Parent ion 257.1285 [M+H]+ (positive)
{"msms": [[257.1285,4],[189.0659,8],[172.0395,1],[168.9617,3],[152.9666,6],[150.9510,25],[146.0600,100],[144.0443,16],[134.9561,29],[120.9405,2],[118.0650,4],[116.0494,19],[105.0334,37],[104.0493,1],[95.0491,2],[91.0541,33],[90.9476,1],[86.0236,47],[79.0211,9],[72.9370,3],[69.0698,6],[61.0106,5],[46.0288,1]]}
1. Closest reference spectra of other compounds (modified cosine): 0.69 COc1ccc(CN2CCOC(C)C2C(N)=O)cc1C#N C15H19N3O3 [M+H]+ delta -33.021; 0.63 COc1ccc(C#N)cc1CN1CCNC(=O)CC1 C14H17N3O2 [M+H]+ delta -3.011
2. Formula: C15H16N2O2
3. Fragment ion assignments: 189.0659 C10H9N2O2+, 146.0600 C9H8NO+, 144.0443 C9H6NO+, 118.0650 C8H8N+, 116.0494 C8H6N+, 69.0698 C5H9+
4. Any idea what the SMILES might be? O=C(NC1CCCC1)c1cnc(-c2ccccc2)o1
5. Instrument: Orbitrap ID-X
6. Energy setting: 45% (normalized)
